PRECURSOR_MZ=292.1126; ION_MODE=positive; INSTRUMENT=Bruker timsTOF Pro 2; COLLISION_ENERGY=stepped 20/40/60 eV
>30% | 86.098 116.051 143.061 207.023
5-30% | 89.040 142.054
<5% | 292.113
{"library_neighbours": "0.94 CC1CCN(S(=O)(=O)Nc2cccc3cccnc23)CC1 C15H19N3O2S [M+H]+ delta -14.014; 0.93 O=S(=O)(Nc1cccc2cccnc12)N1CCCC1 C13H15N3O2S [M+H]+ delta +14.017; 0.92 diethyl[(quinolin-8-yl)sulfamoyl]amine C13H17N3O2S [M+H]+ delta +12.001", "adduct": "[M+H]+", "neutral_mass": "291.1041", "formula": "C14H17N3O2S", "smiles": "O=S(=O)(Nc1cccc2cccnc12)N1CCCCC1"}
